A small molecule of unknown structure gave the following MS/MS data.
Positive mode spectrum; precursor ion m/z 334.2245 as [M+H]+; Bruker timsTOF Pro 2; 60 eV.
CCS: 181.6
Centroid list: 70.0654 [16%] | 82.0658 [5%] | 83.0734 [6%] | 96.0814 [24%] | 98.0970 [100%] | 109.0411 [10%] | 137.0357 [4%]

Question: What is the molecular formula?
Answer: C17H27N5O2
Question: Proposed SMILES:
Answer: CN(C(=O)c1ncc(OC)cn1)C1CCN(C2CCN(C)CC2)C1
